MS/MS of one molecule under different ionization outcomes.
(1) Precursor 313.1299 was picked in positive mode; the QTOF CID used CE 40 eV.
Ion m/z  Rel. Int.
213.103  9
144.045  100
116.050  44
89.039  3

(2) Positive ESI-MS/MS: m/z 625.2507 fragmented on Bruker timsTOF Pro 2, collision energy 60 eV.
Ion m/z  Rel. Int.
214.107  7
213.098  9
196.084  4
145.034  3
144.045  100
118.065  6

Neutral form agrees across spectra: 312.1226 from 313.1299 as [M+H]+, 312.1217 from 625.2507 as [2M+H]+.
{"formula": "C16H16N4O3", "fragments": "from the [M+H]+ precursor, 213.103 C13H13N2O+; 144.045 C9H6NO+; 116.050 C8H6N+", "smiles": "O=C(NC1COCC1Oc1cn[nH]c1)c1ccc2cc[nH]c2c1"}
